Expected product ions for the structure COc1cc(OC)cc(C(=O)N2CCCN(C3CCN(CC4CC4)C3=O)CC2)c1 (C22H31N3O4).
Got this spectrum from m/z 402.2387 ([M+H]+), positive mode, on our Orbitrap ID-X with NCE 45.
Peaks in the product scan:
291.171,16%;263.137,3%;248.128,3%;236.176,2%;234.113,6%;222.113,28%;220.097,2%;195.149,4%;193.134,3%;165.055,100%;155.070,12%;98.084,2%;84.081,8%
